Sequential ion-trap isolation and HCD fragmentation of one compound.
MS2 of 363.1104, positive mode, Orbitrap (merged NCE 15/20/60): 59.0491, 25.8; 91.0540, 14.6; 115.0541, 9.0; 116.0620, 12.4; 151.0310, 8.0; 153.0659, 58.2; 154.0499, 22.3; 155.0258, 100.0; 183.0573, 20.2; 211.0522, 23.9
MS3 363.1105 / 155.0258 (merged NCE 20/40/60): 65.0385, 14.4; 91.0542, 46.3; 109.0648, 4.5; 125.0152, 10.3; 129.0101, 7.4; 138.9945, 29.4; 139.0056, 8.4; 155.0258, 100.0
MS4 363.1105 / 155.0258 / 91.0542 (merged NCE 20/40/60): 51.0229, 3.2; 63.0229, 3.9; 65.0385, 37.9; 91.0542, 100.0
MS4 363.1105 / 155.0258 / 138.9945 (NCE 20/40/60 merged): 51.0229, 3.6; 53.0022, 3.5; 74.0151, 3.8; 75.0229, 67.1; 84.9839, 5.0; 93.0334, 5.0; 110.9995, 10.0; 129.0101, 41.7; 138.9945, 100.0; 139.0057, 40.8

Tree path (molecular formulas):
C18H20ClN2O4+, minus C10H12N2O3 gives C8H8ClO+, minus CH4 gives C7H4ClO+
1. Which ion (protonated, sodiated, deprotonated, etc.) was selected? [M+H]+
2. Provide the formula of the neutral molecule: C18H19ClN2O4
3. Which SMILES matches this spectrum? CCC(NC(=O)c1cc(C2CC2)on1)(C(=O)OC)c1ccc(Cl)cc1
